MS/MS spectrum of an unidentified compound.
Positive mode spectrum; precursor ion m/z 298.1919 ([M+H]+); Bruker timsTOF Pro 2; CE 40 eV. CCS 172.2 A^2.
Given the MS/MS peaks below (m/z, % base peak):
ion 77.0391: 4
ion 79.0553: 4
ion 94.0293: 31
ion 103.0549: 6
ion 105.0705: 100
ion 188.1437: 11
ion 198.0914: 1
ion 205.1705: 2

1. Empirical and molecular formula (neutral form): C18H23N3O
2. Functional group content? amide; tertiary amine; benzene ring; piperidine
3. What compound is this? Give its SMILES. N(C(=O)c1cc[nH]c1)C1CCN(Cc2ccccc2C)CC1
4. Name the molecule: N-{1-[(2-methylphenyl)methyl]piperidin-4-yl}-1H-pyrrole-3-carboxamide
